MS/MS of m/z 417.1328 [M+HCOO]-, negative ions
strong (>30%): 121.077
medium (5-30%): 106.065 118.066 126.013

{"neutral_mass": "372.1353", "formula": "C19H21ClN4O2", "fragments": "126.013 C6H5ClN-, 121.077 C7H9N2-, 106.065 C7H8N-", "smiles": "Cc1ccc(NC(=O)NC2CCCN(c3ccccc3Cl)C2=O)c(C)n1", "name": "1-[1-(2-chlorophenyl)-2-oxopiperidin-3-yl]-3-(2,6-dimethylpyridin-3-yl)urea", "instrument": "Bruker timsTOF Pro 2", "collision_energy": "60 eV", "ccs": "202.6"}
